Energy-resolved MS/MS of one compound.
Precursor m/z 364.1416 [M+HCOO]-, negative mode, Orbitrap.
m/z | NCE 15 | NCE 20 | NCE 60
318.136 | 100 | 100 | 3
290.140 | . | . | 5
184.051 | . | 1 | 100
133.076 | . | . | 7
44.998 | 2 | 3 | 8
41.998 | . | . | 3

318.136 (C18H16N5O-) dominates at low energy and 184.051 (C10H6N3O-) at high energy.
Write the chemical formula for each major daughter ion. 318.136 C18H16N5O-, 184.051 C10H6N3O-
Top-ranked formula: C18H17N5O
Connectivity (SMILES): c1(NC(=O)c2ncnc3c2CCCC3)cccc(-c2ccn[nH]2)c1
